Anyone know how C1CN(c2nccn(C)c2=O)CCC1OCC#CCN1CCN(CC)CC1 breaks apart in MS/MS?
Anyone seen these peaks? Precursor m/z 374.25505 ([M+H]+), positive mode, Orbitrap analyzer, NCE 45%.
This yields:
70.06461:9 72.08034:4 84.08030:12 108.08035:4 111.09113:7 112.09898:4 127.12258:30 138.06583:100 164.08164:22 171.04384:22 181.06508:5 190.09726:4 192.11296:89 199.07516:14 374.25619:9
